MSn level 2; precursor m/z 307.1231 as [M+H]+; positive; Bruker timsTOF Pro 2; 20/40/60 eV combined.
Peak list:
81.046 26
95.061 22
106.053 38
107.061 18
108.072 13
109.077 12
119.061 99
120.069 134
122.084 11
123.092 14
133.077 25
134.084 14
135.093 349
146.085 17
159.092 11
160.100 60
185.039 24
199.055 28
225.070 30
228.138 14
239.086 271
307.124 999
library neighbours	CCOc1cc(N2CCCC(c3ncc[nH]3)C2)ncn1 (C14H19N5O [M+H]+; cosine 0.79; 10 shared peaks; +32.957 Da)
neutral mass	306.1150
formula	C14H18N4O2S
fragments	239.086 C11H15N2O2S+; 160.100 C10H12N2+; 135.093 C8H11N2+; 120.069 C7H8N2+; 119.061 C7H7N2+
smiles	CS(=O)(=O)c1ccc(N2CCCC(c3ncc[nH]3)C2)nc1
